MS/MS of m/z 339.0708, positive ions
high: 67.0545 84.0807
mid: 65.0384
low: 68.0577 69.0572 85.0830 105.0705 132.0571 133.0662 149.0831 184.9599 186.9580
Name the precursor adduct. [M+H]+. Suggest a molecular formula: C15H19BrN2O2. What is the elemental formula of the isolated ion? C15H20BrN2O2+. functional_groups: amide; primary amine; benzene ring; aryl bromide. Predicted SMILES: NC(C(=O)N1CCOc2ccc(Br)cc2C1)C1CCC1. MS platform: Bruker timsTOF Pro 2. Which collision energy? 60 eV. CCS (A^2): 171.9.
